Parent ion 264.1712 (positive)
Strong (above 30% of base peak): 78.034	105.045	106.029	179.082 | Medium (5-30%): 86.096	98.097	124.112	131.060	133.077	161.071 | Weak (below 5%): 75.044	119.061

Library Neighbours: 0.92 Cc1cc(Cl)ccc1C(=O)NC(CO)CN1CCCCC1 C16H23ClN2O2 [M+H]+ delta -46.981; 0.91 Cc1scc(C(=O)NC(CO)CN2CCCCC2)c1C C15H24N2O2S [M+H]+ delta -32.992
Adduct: [M+H]+
Formula: C14H21N3O2
Fragments: 179.082 C9H11N2O2+; 106.029 C6H4NO+; 105.045 C6H5N2+; 98.097 C6H12N+; 78.034 C5H4N+
Neutral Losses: C5H11N (piperidine) to 179.082
Smiles: n1ccc(C(=O)NC(CO)CN2CCCCC2)cc1
Name: N-[1-hydroxy-3-(piperidin-1-yl)propan-2-yl]pyridine-4-carboxamide
Instrument: Bruker timsTOF Pro 2
Collision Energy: 40 eV
Ccs: 164.2
